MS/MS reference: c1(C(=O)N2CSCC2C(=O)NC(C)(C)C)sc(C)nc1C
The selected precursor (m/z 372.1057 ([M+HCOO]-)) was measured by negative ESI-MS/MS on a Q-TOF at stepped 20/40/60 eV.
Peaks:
S, 30-100%:
158.065 [C7H12NOS-] 280.113 [C13H18N3O2S-] 326.101 [C14H20N3O2S2-]
M, 5-30%:
112.022 [C5H6NS-] 167.082 [C8H11N2O2-] 199.001 [C7H7N2OS2-]
W, 0-5%:
70.996 [C3H3S-]
